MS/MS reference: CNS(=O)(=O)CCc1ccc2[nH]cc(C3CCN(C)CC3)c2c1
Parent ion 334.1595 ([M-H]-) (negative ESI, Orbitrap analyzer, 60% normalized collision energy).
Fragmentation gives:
intense (>30%)	63.962	64.970	93.996
